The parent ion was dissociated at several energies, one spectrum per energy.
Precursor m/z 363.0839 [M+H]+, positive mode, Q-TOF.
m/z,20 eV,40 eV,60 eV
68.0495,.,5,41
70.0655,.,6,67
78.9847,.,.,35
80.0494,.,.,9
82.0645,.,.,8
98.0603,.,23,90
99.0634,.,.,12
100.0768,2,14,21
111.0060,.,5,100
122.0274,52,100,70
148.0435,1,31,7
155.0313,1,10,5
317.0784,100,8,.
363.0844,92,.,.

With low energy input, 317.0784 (C10H16F3N2O4S+) is the prominent product ion; with high energy input, 111.0060 (C3H2F3O+) is.
1. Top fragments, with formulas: 317.0784 C10H16F3N2O4S+; 148.0435 C5H10NO2S+; 122.0274 C3H8NO2S+; 111.0060 C3H2F3O+; 100.0768 C5H10NO+; 98.0603 C5H8NO+; 78.9847 CH3O2S+; 70.0655 C4H8N+
2. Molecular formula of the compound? C11H17F3N2O6S
3. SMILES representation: O=S(C)(=O)N(CC(=O)O)CC1CN(C(=O)CC(F)(F)F)CCO1
